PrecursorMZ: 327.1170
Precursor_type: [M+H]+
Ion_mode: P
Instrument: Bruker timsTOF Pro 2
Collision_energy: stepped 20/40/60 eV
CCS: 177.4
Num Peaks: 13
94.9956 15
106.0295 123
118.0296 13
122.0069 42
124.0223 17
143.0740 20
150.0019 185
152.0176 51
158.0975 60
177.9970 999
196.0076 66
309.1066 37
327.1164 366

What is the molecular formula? C18H18N2O2S
Annotation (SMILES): CCc1cccc(CC)c1NC(=O)c1csc(-c2ccoc2)n1
